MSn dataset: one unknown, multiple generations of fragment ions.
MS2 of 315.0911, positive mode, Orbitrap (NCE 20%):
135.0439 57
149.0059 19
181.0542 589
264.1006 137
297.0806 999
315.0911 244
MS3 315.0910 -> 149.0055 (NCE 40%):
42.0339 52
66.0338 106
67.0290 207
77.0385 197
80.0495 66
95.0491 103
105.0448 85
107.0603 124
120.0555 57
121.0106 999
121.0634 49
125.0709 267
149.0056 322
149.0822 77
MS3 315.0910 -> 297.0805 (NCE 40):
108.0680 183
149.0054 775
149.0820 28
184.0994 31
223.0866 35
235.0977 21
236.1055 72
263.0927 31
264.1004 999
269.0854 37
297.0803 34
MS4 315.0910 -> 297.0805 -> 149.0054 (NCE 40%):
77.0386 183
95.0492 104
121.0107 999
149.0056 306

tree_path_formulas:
C15H15N4O2S+ -(C7H10N4O)-> C8H5OS+
C15H15N4O2S+ -(H2O)-> C15H13N4OS+ -(C7H8N4)-> C8H5OS+
Precursor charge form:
[M+H]+
Which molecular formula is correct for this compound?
C15H14N4O2S
Canonical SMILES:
Cc1cc(C)n2nc(SCc3ccccc3C(=O)O)nc2n1
